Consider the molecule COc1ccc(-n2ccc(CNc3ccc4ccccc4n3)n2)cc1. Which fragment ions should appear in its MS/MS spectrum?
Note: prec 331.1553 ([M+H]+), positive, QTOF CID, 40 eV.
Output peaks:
# HIGH, above 30% of base peak
187.0872 [C11H11N2O+]
# MID, 5-30%
144.0678 [C9H8N2+], 156.0686 [C10H8N2+], 160.0762, 172.0635 [C10H8N2O+]
# LOW, below 5%
117.0579, 129.0581 [C9H7N+], 132.0449, 143.0614 [C9H7N2+], 147.0682, 155.0609 [C10H7N2+], 171.0561 [C10H7N2O+]
